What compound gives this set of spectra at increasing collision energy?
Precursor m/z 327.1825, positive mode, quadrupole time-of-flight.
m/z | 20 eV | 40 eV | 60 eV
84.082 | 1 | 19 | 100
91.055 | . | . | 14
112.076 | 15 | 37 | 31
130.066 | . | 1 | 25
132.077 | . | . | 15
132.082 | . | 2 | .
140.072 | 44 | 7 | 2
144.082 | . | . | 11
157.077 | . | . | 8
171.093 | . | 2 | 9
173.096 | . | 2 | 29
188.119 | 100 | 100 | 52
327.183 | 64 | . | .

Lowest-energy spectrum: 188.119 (C11H14N3+) on top. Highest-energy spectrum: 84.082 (C5H10N+) on top.
Adduct: [M+H]+
Formula: C18H22N4O2
Smiles: Cc1ccccc1-c1cc(NC(=O)CN2CCCCC2=O)n(C)n1
